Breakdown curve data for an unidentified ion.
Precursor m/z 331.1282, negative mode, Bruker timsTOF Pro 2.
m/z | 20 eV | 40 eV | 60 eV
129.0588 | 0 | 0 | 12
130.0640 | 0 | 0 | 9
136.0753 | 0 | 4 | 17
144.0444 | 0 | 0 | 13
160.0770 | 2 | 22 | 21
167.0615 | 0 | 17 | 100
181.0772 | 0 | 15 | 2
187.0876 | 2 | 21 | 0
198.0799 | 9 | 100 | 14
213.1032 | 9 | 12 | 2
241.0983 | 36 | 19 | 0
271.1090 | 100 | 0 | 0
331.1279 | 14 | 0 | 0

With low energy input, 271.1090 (C15H15N2O3-) is the prominent product ion; with high energy input, 167.0615 (C11H7N2-) is.
1. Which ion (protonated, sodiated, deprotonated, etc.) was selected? [M-H]-
2. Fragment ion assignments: 271.1090 C15H15N2O3-, 213.1032 C13H13N2O-, 198.0799 C12H10N2O-, 187.0876 C11H11N2O-, 181.0772 C12H9N2-, 167.0615 C11H7N2-, 160.0770 C10H10NO-, 144.0444 C9H6NO-
3. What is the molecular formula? C15H19F3N2O3
4. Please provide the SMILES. C(N1CCOCC1C(=O)Nc1cccc(COC)c1)C(F)(F)F
